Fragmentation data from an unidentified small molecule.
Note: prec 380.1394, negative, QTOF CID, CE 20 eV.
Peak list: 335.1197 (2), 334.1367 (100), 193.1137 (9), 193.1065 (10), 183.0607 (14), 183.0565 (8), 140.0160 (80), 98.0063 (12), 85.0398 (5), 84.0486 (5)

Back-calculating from [M+HCOO]-, 380.1394 - 44.9982 yields a neutral mass of 335.1412 Da.
Mass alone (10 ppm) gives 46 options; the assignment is C15H21N5O2S, error -1.2 ppm, RDBE 8.
How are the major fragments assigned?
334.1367 C15H20N5O2S-, loss of formic acid from the adduct (CH2O2)
183.0607 C8H11N2OS-, loss of C8H11N3O3
140.0160 C6H6NOS-, loss of C10H16N4O3
98.0063 C4H4NS-, loss of C12H18N4O4
85.0398 C3H5N2O-, loss of C13H17N3O3S
Pieces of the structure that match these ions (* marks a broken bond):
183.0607 *N1CCOC(c2nc(C)cs2)C1
98.0063 *c1nc(C)cs1
With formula C15H21N5O2S, the structure that explains the spectrum is Cc1csc(C2CN(C(=O)NCCc3ccnn3C)CCO2)n1.
Closely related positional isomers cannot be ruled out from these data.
